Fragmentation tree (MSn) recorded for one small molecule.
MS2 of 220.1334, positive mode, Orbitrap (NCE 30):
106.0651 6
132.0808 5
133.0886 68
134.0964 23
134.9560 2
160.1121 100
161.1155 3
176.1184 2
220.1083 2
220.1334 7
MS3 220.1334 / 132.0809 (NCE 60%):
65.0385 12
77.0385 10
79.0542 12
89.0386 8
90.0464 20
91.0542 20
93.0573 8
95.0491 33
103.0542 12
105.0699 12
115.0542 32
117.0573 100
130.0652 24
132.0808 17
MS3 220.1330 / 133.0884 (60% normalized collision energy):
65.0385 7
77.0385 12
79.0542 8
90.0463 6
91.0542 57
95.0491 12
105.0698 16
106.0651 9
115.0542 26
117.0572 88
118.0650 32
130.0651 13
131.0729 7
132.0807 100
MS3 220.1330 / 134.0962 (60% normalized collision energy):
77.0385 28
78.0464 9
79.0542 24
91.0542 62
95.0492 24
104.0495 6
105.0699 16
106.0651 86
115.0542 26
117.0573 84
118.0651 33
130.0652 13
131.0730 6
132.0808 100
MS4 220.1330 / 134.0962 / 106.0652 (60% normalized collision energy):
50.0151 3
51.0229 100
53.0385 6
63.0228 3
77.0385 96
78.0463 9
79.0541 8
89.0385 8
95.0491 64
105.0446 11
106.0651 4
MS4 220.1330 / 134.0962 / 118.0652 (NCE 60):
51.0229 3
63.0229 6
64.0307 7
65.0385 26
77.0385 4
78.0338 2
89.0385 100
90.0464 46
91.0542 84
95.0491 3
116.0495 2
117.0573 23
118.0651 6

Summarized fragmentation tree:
C13H18NO2+, minus C4H8O2 gives C9H10N+
C13H18NO2+, minus C4H7O2 gives C9H11N+
C13H18NO2+, minus C4H6O2 gives C9H12N+, minus C2H4 gives C7H8N+
C13H18NO2+, minus C4H6O2 gives C9H12N+, minus CH4 gives C8H8N+
adduct: [M+H]+
formula: C13H17NO2
smiles: CC(CC(=O)O)N1CCCc2ccccc21
